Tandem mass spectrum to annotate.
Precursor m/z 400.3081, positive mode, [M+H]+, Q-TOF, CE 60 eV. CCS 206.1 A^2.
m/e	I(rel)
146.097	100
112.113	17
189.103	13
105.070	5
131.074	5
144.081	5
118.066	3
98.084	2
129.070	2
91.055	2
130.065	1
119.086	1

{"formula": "C23H37N5O", "rdbe": "8", "groups": "tertiary amine; urea; pyridine; piperidine; piperazine", "smiles": "CN1CCN(CC2(C)CCN(C(=O)NCc3ccc4c(n3)CCCC4)CC2)CC1"}
